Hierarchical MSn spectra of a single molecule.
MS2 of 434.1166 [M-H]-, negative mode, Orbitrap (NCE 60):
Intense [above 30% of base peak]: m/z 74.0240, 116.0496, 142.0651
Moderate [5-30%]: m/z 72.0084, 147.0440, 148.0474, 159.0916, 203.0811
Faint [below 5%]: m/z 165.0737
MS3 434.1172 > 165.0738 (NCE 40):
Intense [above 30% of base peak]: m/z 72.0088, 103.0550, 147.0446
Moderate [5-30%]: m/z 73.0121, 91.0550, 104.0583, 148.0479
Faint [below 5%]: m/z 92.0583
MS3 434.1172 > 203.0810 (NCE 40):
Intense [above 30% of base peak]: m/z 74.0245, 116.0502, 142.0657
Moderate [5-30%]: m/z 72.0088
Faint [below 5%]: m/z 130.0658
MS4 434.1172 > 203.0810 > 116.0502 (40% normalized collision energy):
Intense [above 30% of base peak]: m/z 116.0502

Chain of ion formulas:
C23H20N3O4S- -(C12H9NO2S)-> C11H11N2O2- -(C3H5NO2)-> C8H6N-
Molecular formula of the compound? C23H21N3O4S
Proposed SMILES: COc1ccc(-c2nc(CC(=O)NC(Cc3c[nH]c4ccccc34)C(=O)O)cs2)cc1
